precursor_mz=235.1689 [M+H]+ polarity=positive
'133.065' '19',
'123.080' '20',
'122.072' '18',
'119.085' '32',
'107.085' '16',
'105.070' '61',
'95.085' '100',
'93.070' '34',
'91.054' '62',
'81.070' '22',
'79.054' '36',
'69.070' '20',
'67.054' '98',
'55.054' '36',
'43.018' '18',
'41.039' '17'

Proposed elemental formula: C15H22O2
Mass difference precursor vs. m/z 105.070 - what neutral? C7H14O2
Into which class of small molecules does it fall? Lipids and lipid-like molecules > Prenol lipids > Sesquiterpenoids
Suggested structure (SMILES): CC1CCC2C(C(=O)O)=CC3CC(C)(C)CC132
Instrument: Orbitrap ID-X
Collision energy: NCE 60
